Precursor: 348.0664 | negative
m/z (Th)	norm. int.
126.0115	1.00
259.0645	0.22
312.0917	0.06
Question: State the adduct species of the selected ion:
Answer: [M+Cl]-
Question: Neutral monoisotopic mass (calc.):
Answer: 313.0982
Question: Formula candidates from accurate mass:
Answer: C12H16ClF4N3 (+0.4 ppm), C15H12FN5O2 (-1.6 ppm), C16H16N3O2P (-3.2 ppm), C17H16ClN3O (-3.8 ppm); 25 CHNOPSFCl formulas within 5 ppm
Question: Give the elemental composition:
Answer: C17H16ClN3O
Question: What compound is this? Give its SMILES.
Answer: c1(CN(CCC#N)C(=O)Nc2ccc(Cl)cc2)ccccc1
Question: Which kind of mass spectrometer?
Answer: Orbitrap ID-X, MSn scans merged into one pseudo-MS2
Question: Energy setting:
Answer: stepped or merged NCE 15/20/40/60
